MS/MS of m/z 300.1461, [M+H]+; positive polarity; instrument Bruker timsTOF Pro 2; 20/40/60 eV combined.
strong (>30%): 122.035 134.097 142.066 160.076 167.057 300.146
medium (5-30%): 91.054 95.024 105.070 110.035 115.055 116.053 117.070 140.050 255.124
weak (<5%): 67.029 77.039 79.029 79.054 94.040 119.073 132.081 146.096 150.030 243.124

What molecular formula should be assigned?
C15H17N5O2
Proposed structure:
NC(=O)Cn1cc(NC(=O)N2CCc3ccccc3C2)cn1
